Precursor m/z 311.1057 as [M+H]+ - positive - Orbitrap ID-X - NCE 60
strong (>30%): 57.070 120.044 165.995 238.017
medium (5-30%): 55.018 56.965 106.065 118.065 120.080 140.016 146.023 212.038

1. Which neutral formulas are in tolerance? C12H20FO6P (+0.9 ppm), C14H18N2O4S (-1.0 ppm), C14H16ClFN4O (-4.0 ppm); 28 CHNOPSFCl formulas within 5 ppm
2. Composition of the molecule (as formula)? C14H18N2O4S
3. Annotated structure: CC(C)CNC(=O)c1cccc(N2C(=O)CCS2(=O)=O)c1
4. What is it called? 3-(1,1-dioxido-3-oxo-2-isothiazolidinyl)-N-isobutylbenzamide
